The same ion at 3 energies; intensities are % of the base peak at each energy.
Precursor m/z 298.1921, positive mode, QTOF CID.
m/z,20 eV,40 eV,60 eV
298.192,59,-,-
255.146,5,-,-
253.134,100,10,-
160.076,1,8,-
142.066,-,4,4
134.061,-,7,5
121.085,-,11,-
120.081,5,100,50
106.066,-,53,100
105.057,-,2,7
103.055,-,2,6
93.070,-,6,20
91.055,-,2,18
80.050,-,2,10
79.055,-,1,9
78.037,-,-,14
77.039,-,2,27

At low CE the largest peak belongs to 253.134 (C16H17N2O+); by high CE, 106.066 (C7H8N+) is largest.
{"adduct": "[M+H]+", "fragments": "253.134 C16H17N2O+; 120.081 C8H10N+; 106.066 C7H8N+; 93.070 C7H9+; 91.055 C7H7+; 77.039 C6H5+", "formula": "C18H23N3O", "smiles": "O=C(CCc1ccncc1)Nc1cc(CN(C)C)ccc1C"}
